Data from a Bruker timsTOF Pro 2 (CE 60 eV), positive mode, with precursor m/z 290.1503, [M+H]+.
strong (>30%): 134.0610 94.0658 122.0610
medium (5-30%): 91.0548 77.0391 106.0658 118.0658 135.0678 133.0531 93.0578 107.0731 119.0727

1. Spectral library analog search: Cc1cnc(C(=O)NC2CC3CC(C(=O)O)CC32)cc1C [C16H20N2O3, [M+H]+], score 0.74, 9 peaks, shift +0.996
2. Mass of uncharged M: 289.1426
3. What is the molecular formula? C15H19N3O3
4. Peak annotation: 134.0610 C8H8NO+, 122.0610 C7H8NO+, 94.0658 C6H8N+, 91.0548 C7H7+, 77.0391 C6H5+
5. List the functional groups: amide, methoxy, benzene ring, pyrazole
6. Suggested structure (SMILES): CCn1cc(OCC(=O)Nc2cc(C)ccc2OC)cn1
